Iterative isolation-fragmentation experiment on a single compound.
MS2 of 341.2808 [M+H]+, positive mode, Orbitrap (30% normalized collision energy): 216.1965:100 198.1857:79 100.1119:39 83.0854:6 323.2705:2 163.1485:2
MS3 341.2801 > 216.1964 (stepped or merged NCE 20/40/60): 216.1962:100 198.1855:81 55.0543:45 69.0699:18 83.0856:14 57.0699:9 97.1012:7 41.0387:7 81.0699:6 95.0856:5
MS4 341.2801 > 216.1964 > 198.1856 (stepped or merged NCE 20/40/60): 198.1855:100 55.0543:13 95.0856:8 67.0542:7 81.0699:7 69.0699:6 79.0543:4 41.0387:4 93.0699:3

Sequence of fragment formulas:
C19H37N2O3+ -(C7H11NO)-> C12H26NO2+ -(H2O)-> C12H24NO+
Q: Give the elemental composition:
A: C19H36N2O3
Q: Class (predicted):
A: Fatty Acyls / Fatty acids and conjugates
Q: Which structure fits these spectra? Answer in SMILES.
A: O=C(O)CCCCCCCCCCCNC(=O)NC1CCCCC1
Q: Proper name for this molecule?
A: CUDA
